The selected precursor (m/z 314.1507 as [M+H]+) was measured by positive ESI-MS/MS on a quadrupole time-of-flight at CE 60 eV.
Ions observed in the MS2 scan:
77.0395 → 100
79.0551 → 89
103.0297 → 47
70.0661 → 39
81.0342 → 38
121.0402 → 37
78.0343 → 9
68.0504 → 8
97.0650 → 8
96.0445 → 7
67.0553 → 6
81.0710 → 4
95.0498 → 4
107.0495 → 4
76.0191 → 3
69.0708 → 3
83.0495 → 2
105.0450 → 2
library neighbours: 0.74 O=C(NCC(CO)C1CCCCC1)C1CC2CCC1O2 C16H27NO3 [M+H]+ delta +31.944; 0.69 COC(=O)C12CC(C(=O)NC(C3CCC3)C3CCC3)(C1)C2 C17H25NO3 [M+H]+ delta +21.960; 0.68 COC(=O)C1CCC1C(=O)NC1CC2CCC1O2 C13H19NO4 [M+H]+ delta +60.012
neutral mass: 313.1426
formula: C17H19N3O3
precursor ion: C17H20N3O3+
fragments: 103.0297 C6H3N2+; 81.0342 C5H5O+; 79.0551 C6H7+; 77.0395 C6H5+; 70.0661 C4H8N+
diagnostic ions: 70.0661 = pyrrolinium (proline/pyrrolidine immonium)
rdbe: 10
smiles: N#Cc1ccc(OC2CCN(C(=O)C3CC4CCC3O4)C2)nc1
